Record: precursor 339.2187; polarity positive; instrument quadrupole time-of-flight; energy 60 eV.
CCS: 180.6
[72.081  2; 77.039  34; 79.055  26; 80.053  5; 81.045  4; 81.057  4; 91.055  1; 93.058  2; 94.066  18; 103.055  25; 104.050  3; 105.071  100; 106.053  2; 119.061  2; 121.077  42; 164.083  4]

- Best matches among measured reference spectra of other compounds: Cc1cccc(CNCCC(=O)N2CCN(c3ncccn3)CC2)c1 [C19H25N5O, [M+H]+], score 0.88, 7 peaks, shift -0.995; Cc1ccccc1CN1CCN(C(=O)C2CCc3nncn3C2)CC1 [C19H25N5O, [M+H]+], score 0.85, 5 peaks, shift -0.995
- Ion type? [M+H]+
- Monoisotopic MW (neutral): 338.2107
- Formulas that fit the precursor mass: C12H28ClFN8 (+1.4 ppm), C20H26N4O (+2.3 ppm), C13H31N4O4P (+9.3 ppm); 24 CHNOPSFCl formulas within 10 ppm
- Molecular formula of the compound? C20H26N4O
- What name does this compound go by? 1-(cyclopropylmethyl)-1-(1-phenylethyl)-3-(4,5,6,7-tetrahydro-1H-indazol-5-yl)urea
- Suggested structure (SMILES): CC(c1ccccc1)N(CC1CC1)C(=O)NC1CCc2[nH]ncc2C1
